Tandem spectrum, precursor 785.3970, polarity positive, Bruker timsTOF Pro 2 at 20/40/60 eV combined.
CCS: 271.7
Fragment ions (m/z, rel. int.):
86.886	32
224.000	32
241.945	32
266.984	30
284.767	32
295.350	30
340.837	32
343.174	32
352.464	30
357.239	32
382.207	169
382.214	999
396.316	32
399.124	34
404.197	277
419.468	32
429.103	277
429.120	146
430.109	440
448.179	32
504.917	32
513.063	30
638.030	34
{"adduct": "[2M+Na]+", "neutral_mass": "381.2052", "formula": "C22H27N3O3"}
